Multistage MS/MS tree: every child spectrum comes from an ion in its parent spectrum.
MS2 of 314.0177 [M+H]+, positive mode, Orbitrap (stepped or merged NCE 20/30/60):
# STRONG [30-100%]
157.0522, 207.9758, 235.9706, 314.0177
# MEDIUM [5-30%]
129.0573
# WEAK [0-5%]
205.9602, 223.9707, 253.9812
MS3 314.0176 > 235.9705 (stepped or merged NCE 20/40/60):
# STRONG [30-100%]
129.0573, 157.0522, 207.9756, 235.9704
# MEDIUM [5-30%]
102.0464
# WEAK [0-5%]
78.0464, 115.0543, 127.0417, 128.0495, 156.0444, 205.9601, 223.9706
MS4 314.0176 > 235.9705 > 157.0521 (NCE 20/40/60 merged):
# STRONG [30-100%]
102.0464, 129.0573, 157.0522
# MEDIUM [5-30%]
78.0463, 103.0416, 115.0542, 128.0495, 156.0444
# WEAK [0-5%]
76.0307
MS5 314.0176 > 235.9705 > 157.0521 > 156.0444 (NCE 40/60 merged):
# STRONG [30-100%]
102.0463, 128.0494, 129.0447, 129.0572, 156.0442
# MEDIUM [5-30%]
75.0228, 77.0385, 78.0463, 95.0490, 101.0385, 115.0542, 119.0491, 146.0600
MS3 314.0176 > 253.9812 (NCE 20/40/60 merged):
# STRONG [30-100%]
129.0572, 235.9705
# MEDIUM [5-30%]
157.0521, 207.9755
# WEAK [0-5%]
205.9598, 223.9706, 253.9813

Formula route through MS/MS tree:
C16H13BrNO+ -(C6H6)-> C10H7BrNO+ -(Br)-> C10H7NO+ -(H)-> C10H6NO+
{"formula": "C16H12BrNO", "smiles": "O=c1[nH]c2ccc(Br)cc2cc1Cc1ccccc1"}
